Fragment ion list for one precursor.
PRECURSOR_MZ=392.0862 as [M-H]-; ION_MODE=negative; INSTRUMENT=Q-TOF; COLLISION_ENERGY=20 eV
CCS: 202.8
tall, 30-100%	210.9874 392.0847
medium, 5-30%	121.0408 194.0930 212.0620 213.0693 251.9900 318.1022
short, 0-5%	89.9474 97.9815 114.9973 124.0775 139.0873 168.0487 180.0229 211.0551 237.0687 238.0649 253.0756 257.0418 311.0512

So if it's [M-H]-, the molecule itself is 392.0862 + 1.0073 = 393.0935 Da.
Tolerance 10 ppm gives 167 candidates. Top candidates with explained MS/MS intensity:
C14H13F2N9OS +0.7 ppm, 99%
C16H17ClFN7S -1.0 ppm, 99%
C16H19N5O3S2 +1.4 ppm, 100%
C13H20FN5O4S2 -1.5 ppm, 100%
C11H14F3N9O2S -2.2 ppm, 99%
Tied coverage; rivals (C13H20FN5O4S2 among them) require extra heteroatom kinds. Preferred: C16H19N5O3S2, +1.4 ppm, RDBE 10.
What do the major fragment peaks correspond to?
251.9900 C9H6N3O2S2-, loss of C7H12N2O
213.0693 C9H13N2O2S-, loss of C7H5N3OS
180.0229 C7H6N3OS-, loss of C9H12N2O2S
139.0873 C7H11N2O-, loss of C9H7N3O2S2
121.0408 C6H5N2O-, loss of C10H13N3O2S2
Bond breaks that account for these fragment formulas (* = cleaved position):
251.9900 *C(=O)CSc1nnc(NCc2ccco2)s1
213.0693 *SCC(=O)Nc1cc(C(C)(C)C)no1
180.0229 *c1nnc(NCc2ccco2)s1
139.0873 *Nc1cc(C(C)(C)C)no1
Hence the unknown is CC(C)(C)c1cc(NC(=O)CSc2nnc(NCc3ccco3)s2)on1, corresponding to C16H19N5O3S2.
